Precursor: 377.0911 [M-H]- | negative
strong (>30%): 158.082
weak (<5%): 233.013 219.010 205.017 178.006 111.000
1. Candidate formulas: C18H19ClN2O5 (+0.3 ppm), C14H23ClF3O4P (+2.4 ppm), C12H28ClN2O3PS2 (+4.3 ppm), C19H14N4O5 (+5.2 ppm); 156 CHNOPSFCl formulas within 10 ppm
2. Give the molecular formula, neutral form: C18H19ClN2O5
3. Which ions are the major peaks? 233.013 C11H6ClN2O2-, 205.017 C10H6ClN2O-, 178.006 C9H5ClNO-, 158.082 C7H12NO3-
4. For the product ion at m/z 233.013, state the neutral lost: C7H12O3
5. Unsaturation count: 10
6. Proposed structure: O=C(O)CN(C(=O)Cc1coc(-c2ccc(Cl)cc2)n1)C1CCOCC1
7. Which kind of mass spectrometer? Bruker timsTOF Pro 2
8. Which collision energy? 60 eV
9. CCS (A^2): 198.6
